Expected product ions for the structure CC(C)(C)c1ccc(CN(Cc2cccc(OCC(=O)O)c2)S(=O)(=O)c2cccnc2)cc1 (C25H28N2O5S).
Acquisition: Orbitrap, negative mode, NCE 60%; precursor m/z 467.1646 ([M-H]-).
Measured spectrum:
63.962|32 "O2S-"
64.970|147 "HO2S-"
107.050|44 "C7H7O-"
141.996|128 "C5H4NO2S-"
239.154|21
303.116|1000 "C16H19N2O2S-"
